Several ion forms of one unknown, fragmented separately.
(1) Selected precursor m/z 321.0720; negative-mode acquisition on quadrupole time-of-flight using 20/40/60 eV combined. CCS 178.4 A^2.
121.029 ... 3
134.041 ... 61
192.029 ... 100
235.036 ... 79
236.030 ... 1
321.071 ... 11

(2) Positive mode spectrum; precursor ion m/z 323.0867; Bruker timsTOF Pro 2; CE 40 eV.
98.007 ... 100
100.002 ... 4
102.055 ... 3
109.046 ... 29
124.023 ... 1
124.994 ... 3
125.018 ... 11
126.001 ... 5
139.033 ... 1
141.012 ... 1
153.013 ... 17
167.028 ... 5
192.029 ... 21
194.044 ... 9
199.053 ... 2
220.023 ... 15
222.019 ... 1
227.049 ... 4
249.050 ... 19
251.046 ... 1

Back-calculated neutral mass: 322.0793 from 321.0720 as [M-H]-, 322.0794 from 323.0867 as [M+H]+.
Molecular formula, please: C15H15FN2O3S
Key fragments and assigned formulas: from the [M-H]- precursor, 235.036 C11H8FN2OS-, 192.029 C10H7FNS-
Q: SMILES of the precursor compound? COC(=O)CCNC(=O)c1cnc(Cc2ccc(F)cc2)s1
What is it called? methyl 3-({2-[(4-fluorophenyl)methyl]-1,3-thiazol-5-yl}formamido)propanoate
